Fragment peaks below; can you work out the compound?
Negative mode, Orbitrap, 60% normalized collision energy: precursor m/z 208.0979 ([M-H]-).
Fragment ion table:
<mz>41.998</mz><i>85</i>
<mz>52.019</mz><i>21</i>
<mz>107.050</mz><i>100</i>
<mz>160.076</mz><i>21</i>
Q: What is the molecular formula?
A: C11H15NO3
Q: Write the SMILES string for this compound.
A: O=C(O)C1CC=CCC1C(=O)NC1CC1
